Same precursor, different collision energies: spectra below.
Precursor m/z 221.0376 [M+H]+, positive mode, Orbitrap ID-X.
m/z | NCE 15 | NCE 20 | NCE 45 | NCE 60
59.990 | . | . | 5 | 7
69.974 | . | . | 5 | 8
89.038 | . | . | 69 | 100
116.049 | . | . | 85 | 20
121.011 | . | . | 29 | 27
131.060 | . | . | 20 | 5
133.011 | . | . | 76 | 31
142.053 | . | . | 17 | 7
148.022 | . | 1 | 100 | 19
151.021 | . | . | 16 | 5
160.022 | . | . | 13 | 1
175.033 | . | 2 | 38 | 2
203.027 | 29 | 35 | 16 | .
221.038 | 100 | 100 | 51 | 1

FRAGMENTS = 203.027 C10H7N2OS+; 175.033 C9H7N2S+; 160.022 C9H6NS+
FORMULA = C10H8N2O2S
SMILES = Nc1nc(C(=O)O)c(-c2ccccc2)s1
